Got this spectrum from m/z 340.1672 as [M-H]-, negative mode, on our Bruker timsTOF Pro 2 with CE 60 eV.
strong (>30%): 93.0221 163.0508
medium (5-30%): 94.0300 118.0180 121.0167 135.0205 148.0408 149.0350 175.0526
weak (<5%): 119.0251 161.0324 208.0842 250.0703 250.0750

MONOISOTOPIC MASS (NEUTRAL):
341.1739
Candidate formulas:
C14H26F3N3OS (-1.1 ppm), C19H23N3O3 (+1.6 ppm), C18H28ClNO3 (-3.8 ppm), C14H21F2N7O (-9.1 ppm); 42 CHNOPSFCl formulas within 10 ppm
Composition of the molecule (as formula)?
C19H23N3O3
Parent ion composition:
C19H22N3O3-
Detected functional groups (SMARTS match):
amide; tertiary amine; benzene ring; pyridine; morpholine
Output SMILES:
O=C(c1ccc(O)nc1)N(C)CC1OCCN(C)C1c1ccccc1
